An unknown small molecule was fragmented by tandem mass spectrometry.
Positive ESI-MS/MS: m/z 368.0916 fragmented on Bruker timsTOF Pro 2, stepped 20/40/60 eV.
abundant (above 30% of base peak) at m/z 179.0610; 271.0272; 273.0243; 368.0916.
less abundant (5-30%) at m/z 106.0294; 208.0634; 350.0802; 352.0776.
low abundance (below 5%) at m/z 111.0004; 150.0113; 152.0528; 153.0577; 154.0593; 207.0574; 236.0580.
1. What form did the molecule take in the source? [M+H]+
2. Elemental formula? C18H14ClN5O2
3. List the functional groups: amide; benzene ring; furan; pyrazole; aryl chloride
4. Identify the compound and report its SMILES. Cn1ccc(NC(=O)c2cc(-c3ccco3)n(-c3ccc(Cl)cc3)n2)n1
5. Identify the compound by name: 1-(4-chlorophenyl)-5-(furan-2-yl)-N-(1-methyl-1H-pyrazol-3-yl)-1H-pyrazole-3-carboxamide
